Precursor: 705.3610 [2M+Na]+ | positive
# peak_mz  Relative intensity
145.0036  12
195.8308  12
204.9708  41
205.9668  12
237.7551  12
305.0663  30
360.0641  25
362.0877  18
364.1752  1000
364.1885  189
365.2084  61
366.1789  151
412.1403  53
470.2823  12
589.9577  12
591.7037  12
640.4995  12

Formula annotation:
C18H23N5O2
Identify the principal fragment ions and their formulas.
364.1752 C18H23N5NaO2+
Top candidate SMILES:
CN1CCN(C(=O)c2cccc(Nc3cnn(C)c3)c2)C(C)(C)C1=O
MS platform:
Bruker timsTOF Pro 2
Which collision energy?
60 eV
Collision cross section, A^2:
246.5
